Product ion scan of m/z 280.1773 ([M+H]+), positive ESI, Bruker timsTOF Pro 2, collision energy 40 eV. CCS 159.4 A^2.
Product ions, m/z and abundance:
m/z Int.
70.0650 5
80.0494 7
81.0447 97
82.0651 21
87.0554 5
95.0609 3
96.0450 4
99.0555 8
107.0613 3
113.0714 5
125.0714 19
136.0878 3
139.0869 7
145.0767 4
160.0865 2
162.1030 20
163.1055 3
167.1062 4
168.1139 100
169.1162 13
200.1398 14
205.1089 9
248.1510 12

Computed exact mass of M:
279.1695
Calculated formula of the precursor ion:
C13H22N5O2+
Main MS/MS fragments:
168.1139 C8H14N3O+; 162.1030 C9H12N3+; 125.0714 C6H9N2O+; 82.0651 C5H8N+; 81.0447 C4H5N2+
Formula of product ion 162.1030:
C9H12N3+
For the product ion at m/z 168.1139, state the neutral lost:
C5H8N2O
Neutral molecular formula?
C13H21N5O2
What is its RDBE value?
6
Detected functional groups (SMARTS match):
methoxy; tertiary amine; urea; piperidine; pyrazole
Can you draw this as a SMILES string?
COCCN1C(=O)NC2CN(Cc3cc[nH]n3)CCC21
